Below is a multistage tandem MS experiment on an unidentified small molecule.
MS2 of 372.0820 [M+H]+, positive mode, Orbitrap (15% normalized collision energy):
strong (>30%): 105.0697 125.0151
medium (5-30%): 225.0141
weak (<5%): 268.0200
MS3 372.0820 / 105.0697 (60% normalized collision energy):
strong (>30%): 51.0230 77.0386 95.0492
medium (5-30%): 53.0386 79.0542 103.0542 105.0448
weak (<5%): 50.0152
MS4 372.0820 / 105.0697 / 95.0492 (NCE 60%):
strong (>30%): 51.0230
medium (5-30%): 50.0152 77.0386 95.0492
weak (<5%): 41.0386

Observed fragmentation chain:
C20H19ClNO2S+, minus C12H10ClNO2S gives C8H9+
Q: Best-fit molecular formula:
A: C20H18ClNO2S
Q: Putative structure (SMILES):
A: c1ccccc1C(C)NC(=O)c1sccc1OCc1ccc(Cl)cc1
